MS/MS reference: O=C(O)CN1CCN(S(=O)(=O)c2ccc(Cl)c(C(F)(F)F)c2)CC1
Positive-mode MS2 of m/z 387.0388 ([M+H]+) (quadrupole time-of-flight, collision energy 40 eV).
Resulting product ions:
83.0610:23[C4H7N2+] 97.0764:174[C5H9N2+] 98.0842:50[C5H10N2+] 99.0922:191[C5H11N2+] 102.0559:63[C4H8NO2+] 341.0339:999[C12H13ClF3N2O2S+]
CCS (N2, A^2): 186.0
